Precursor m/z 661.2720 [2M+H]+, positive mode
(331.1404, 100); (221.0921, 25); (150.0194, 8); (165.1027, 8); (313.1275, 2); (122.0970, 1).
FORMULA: C16H18N4O4
SMILES: C1CC1c1noc(C(NC(=O)c2cncc(C(=O)O)c2)C(C)C)n1
INSTRUMENT: Bruker timsTOF Pro 2
COLLISION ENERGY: 40 eV
CCS: 261.6
